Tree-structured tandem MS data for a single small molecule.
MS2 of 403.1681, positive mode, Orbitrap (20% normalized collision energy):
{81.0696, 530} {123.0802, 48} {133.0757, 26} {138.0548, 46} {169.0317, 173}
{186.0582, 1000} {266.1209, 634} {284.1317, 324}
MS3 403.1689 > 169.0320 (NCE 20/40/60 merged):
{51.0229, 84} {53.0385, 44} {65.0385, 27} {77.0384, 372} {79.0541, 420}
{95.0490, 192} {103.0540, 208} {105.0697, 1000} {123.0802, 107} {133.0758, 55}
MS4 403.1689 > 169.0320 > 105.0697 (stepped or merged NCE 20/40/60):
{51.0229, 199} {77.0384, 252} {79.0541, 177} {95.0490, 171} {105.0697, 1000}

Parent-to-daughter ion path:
C21H27N2O4S+ -(C13H18N2O2)-> C8H9O2S+ -(O2S)-> C8H9+
Adduct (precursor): [M+H]+
Anyone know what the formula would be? C21H26N2O4S
Propose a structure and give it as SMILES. Cc1ccc(C)c(S(=O)(=O)NC2CCCC(OC(=O)Nc3ccccc3)C2)c1
